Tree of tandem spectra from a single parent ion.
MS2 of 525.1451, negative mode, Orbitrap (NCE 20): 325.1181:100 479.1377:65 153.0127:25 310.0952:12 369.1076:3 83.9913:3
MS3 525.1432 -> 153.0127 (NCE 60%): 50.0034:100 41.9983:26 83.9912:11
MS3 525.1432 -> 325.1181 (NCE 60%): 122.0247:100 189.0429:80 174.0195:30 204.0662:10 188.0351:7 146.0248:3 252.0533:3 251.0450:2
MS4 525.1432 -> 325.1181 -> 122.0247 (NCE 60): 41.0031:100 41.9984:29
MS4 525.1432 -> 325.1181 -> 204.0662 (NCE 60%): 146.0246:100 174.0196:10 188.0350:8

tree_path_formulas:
C25H25N4O7S- -(C19H20N2O6)-> C6H5N2OS-
adduct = [M+HCOO]-
formula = C24H24N4O5S
smiles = COc1cc(Oc2ccnc3cc(OC)c(OC)cc23)ccc1NC(=O)NC(C)c1nccs1
